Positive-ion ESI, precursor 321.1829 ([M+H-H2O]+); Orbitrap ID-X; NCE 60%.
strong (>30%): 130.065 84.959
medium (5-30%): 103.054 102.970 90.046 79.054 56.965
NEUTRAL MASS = 338.1855
PRECURSOR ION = C18H21N6+
FRAGMENTS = 130.065 C9H8N+; 103.054 C8H7+; 90.046 C7H6+; 79.054 C6H7+
FORMULA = C18H22N6O
RDBE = 11
GROUPS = alcohol, secondary amine, benzene ring, pyrazole
SMILES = OC1CC(Cn2cccn2)CC1NCc1ccc(-n2ccnn2)cc1
